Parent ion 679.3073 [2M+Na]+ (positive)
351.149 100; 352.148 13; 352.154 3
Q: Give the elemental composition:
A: C19H21FN2O2
Q: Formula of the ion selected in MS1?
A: C38H42F2N4NaO4+
Q: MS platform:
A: Bruker timsTOF Pro 2
Q: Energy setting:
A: 40 eV
Q: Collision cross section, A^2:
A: 257.9
